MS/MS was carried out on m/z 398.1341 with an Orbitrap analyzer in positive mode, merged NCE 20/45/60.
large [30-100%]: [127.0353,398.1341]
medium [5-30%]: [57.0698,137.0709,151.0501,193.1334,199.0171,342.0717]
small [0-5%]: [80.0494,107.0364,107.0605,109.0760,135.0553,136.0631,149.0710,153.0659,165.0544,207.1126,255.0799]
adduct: [M+H]+
formula: C18H21F2N3O3S
smiles: CC(C)CN1CCn2cc(S(=O)(=O)NCc3ccc(F)cc3F)cc2C1=O
